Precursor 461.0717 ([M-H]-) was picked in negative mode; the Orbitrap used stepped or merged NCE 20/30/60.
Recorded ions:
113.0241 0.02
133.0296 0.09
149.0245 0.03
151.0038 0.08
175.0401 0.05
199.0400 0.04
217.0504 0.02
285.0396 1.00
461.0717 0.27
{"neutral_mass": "462.0798", "precursor_ion": "C21H17O12-", "fragments": "285.0396 C15H9O6-; 175.0401 C10H7O3-; 151.0038 C7H3O4-; 133.0296 C8H5O2-", "formula": "C21H18O12", "rdbe": "13", "groups": "carboxylic acid, phenol, alcohol, glycoside, benzene ring", "name": "Luteolin 3'-o-glucuronide", "smiles": "O=C(O)C1OC(Oc2cc(-c3cc(=O)c4c(O)cc(O)cc4o3)ccc2O)C(O)C(O)C1O"}
